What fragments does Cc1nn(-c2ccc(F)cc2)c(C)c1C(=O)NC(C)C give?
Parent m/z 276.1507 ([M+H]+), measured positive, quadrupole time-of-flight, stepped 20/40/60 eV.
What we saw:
+++ (over 30%)	191.099 [C11H12FN2+]	276.151 [C15H19FN3O+]
++ (5 to 30%)	95.029 [C6H4F+]	122.040	135.048	148.056	151.067	217.078 [C12H10FN2O+]
+ (up to 5%)	103.055	108.037	110.040	123.060	150.072	162.071	172.055 [C11H7FN+]	175.067 [C10H8FN2+]	176.075 [C10H9FN2+]	189.082 [C11H10FN2+]	190.067	234.104 [C12H13FN3O+]
Ion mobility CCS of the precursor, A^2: 168.0
